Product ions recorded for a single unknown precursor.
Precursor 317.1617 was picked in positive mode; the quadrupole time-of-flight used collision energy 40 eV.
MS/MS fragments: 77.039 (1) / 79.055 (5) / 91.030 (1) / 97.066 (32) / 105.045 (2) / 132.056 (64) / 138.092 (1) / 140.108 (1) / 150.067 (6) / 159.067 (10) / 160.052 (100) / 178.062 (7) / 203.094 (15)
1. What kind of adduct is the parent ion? [M+H]+
2. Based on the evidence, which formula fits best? C16H20N4O3
3. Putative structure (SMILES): C1OCCCC12CN(C(=O)c1ccnc3c1ncn3C)CCO2
